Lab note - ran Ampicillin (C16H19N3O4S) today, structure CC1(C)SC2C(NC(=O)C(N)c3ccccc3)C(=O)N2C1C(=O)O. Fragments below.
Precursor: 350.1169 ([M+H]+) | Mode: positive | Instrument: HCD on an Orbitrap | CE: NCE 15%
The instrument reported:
+++ over 30%: 106.0649 [C7H8N+] / 160.0424 [C6H10NO2S+] / 174.0549 [C10H8NO2+] / 192.0475 [C10H10NOS+]. ++ 5 to 30%: 350.1164 [C16H20N3O4S+]. + up to 5%: 70.0649 [C4H8N+] / 164.0527 / 191.0812 [C10H11N2O2+] / 211.0712 [C9H11N2O4+] / 305.0951 [C15H17N2O3S+] / 333.0900 [C16H17N2O4S+].
